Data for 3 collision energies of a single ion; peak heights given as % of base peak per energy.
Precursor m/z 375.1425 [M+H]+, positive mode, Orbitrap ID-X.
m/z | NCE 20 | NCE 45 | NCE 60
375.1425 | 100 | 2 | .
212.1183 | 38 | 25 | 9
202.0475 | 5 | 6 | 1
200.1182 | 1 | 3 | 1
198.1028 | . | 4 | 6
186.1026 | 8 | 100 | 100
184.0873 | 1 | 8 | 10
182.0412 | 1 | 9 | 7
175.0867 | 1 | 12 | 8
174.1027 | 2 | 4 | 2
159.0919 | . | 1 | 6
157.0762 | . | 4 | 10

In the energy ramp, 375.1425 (C19H18F3N4O+) starts as the base peak and 186.1026 (C11H12N3+) ends as it.
- So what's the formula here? C19H17F3N4O
- Which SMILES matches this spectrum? N#Cc1cc2c(nc1N1CC(Oc3ccnc(C(F)(F)F)c3)C1)CCCC2
